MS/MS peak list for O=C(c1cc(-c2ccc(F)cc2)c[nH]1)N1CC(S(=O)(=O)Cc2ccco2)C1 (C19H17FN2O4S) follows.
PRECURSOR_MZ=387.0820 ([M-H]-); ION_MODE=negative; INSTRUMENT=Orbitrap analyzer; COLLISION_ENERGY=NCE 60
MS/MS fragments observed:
# +++ (over 30%)
63.962, 160.055
# ++ (5 to 30%)
41.998 [CNO-], 243.092
# + (up to 5%)
64.970, 215.061
